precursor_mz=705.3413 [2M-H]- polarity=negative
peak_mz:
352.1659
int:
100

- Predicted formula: C20H23N3O3
- Which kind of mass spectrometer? Bruker timsTOF Pro 2
- Collision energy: 20 eV
- Collision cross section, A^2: 270.7
